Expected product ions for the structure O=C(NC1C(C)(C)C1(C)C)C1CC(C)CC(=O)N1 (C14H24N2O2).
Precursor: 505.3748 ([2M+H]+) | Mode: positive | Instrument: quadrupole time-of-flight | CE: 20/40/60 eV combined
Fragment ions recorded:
(253.192, 100) C14H25N2O2+,
(169.098, 24) C8H13N2O2+,
(157.098, 3) C7H13N2O2+,
(141.103, 2) C7H13N2O+,
(124.076, 3) C7H10NO+,
(114.128, 10) C7H16N+,
(112.076, 46) C6H10NO+
CCS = 229.3
